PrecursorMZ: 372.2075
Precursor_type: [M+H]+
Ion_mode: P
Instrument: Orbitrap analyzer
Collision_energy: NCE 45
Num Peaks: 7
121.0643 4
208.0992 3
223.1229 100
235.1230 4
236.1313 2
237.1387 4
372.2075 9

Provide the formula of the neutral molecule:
C24H25N3O
Can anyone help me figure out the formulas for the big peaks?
235.1230 C16H15N2+; 223.1229 C15H15N2+; 121.0643 C8H9O+
Diagnostic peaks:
121.0643 = methoxybenzyl
What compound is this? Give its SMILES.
CCc1ccc(-c2nc3ccccn3c2CNCc2ccc(OC)cc2)cc1
Give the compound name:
{[2-(4-ETHYLPHENYL)IMIDAZO[1,2-A]PYRIDIN-3-YL]METHYL}[(4-METHOXYPHENYL)METHYL]AMINE
